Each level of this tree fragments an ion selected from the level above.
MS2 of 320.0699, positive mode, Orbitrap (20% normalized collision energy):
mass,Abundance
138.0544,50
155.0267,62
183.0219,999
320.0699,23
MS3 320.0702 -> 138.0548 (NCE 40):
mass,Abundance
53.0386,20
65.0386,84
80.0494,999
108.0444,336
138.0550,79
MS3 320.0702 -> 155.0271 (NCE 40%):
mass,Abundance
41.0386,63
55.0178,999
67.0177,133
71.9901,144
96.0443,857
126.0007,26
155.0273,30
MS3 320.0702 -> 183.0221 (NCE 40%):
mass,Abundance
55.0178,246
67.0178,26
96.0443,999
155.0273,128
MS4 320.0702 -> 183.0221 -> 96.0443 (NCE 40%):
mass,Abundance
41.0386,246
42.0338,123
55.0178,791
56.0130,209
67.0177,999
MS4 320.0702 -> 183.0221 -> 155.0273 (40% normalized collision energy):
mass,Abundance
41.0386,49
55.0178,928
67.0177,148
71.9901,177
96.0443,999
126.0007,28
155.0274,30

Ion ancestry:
C14H14N3O4S+ -(C7H6N2O2S)-> C7H8NO2+
C14H14N3O4S+ -(C8H7NO3)-> C6H7N2OS+
C14H14N3O4S+ -(C7H7NO2)-> C7H7N2O2S+ -(C2HNOS)-> C5H6NO+
C14H14N3O4S+ -(C7H7NO2)-> C7H7N2O2S+ -(CO)-> C6H7N2OS+
Question: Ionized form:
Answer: [M+H]+
Question: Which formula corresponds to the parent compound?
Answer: C14H13N3O4S
Question: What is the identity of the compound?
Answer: N-(1,3-benzodioxol-5-yl)-2-[(4-hydroxy-6-methyl-2-pyrimidinyl)sulfanyl]acetamide
Question: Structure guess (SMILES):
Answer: Cc1cc(=O)nc(SCC(=O)Nc2ccc3c(c2)OCO3)[nH]1
